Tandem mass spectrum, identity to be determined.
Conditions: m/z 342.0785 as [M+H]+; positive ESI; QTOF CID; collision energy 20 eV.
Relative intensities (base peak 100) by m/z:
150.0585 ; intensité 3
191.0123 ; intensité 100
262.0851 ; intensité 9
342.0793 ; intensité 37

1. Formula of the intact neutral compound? C13H15F4NO3S
2. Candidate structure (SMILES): CCN(CCS(C)(=O)=O)C(=O)c1ccc(F)c(C(F)(F)F)c1
3. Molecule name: N-ethyl-4-fluoro-N-(2-methanesulfonylethyl)-3-(trifluoromethyl)benzamide
